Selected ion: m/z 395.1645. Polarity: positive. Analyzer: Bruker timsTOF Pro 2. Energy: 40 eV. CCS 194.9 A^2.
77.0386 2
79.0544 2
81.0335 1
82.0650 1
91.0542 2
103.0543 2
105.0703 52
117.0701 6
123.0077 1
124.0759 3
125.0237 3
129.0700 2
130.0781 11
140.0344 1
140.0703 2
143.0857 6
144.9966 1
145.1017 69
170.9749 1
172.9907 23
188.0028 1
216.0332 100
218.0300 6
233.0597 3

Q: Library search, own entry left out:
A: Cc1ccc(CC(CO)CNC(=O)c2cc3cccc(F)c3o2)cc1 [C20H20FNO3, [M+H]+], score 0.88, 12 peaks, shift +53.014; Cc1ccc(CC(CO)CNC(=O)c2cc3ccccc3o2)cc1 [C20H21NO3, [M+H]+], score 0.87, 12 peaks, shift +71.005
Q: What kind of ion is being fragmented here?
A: [M+H]+
Q: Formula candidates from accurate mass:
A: C14H25Cl2FN8 (+2.3 ppm), C19H26N2O5S (+2.5 ppm), C15H30F3O4PS (+4.5 ppm); 128 CHNOPSFCl formulas within 10 ppm
Q: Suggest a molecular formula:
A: C19H26N2O5S
Q: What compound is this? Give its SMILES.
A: N(C)(C)S(=O)(=O)c1cc(C(=O)NCC(CO)Cc2ccc(C)cc2)oc1C
Q: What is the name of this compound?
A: 4-(dimethylsulfamoyl)-N-{3-hydroxy-2-[(4-methylphenyl)methyl]propyl}-5-methylfuran-2-carboxamide
